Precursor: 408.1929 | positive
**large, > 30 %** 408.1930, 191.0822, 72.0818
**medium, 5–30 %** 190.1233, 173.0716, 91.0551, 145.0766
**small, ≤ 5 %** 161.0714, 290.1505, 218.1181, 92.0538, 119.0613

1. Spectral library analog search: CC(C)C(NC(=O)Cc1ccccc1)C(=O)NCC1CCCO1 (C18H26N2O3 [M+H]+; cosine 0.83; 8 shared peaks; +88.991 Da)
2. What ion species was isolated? [M+H]+
3. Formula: C23H25N3O4
4. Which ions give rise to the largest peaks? 191.0822 C10H11N2O2+, 190.1233 C12H16NO+, 173.0716 C10H9N2O+, 145.0766 C9H9N2+, 91.0551 C7H7+, 72.0818 C4H10N+
5. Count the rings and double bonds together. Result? 13
6. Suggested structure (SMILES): Cc1ccc2nc(COC(=O)C(NC(=O)Cc3ccccc3)C(C)C)cc(=O)n2c1
7. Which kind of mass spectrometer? Bruker timsTOF Pro 2
8. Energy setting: 20/40/60 eV combined
9. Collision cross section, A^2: 196.6
